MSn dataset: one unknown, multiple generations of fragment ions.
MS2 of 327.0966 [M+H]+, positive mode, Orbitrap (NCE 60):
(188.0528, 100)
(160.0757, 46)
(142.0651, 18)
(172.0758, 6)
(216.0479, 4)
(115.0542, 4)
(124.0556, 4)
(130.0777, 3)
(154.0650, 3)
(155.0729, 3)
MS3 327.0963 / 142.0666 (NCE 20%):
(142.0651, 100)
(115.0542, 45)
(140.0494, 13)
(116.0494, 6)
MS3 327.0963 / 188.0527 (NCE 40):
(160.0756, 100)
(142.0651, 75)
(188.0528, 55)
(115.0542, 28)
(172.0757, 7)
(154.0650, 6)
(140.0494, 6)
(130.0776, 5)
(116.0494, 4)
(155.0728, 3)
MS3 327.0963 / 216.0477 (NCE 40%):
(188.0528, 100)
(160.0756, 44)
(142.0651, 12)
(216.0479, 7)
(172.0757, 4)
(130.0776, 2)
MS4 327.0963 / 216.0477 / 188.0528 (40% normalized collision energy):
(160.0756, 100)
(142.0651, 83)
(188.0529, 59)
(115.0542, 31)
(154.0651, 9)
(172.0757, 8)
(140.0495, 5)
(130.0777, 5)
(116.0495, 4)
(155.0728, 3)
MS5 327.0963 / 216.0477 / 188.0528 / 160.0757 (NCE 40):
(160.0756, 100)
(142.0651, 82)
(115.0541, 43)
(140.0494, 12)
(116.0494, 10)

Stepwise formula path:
C18H16FN2OS+, minus C7H6FNO gives C11H10NS+
C18H16FN2OS+, minus C6H6FN gives C12H10NOS+, minus CO gives C11H10NS+
Which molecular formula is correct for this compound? C18H15FN2OS. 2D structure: Cc1cc(SCC(=O)Nc2ccccc2F)nc2ccccc12.
